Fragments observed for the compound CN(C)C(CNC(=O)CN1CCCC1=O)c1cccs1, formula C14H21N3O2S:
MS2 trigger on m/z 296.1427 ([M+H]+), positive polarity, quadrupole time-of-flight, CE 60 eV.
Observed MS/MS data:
```text
98.0603|100
70.0654|47
69.0333|19
68.0498|6
```
